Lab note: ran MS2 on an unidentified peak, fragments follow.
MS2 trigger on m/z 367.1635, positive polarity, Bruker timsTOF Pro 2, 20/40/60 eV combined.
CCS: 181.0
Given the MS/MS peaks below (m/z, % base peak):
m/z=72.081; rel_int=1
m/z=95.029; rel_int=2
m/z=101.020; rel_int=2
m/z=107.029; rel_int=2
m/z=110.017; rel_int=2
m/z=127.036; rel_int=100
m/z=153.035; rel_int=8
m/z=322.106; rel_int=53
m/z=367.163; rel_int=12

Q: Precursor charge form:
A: [M+H]+
Q: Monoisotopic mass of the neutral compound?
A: 366.1555
Q: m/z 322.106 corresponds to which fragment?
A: C17H15F3NO2+
Q: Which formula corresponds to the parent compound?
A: C19H21F3N2O2
Q: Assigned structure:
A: COc1ccc(F)cc1C(=O)N(CCN(C)C)Cc1ccc(F)cc1F
